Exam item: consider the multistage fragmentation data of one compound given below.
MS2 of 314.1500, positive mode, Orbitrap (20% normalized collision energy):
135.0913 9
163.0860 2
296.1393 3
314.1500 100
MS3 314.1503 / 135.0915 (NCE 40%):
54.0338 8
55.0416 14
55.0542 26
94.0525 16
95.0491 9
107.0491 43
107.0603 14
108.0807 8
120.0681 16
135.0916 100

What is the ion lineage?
C17H20N3O3+, minus C9H9NO3 gives C8H11N2+
- So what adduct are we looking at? [M+H]+
- Write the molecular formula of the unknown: C17H19N3O3
- Putative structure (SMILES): O=C(Cc1cn2c(n1)CCCC2)NCc1ccc(C(=O)O)cc1
